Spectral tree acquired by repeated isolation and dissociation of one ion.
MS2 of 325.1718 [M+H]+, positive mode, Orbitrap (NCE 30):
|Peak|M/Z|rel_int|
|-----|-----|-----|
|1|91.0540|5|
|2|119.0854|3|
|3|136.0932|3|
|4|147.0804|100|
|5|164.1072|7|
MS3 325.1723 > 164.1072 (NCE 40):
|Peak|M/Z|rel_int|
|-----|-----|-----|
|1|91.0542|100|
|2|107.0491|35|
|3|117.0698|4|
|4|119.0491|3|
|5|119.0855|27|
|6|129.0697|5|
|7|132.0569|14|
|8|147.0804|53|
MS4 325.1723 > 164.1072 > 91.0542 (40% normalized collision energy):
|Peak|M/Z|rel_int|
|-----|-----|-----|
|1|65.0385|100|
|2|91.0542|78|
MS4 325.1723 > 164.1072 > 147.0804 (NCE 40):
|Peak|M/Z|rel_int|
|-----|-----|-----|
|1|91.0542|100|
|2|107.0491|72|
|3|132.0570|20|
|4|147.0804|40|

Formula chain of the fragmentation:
C17H23F2N2O2+ -(C7H9F2NO)-> C10H14NO+ -(C3H7NO)-> C7H7+
C17H23F2N2O2+ -(C7H9F2NO)-> C10H14NO+ -(H3N)-> C10H11O+
formula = C17H22F2N2O2
smiles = O=C(NCC1CCOc2ccccc21)NC1CCC(F)(F)CC1
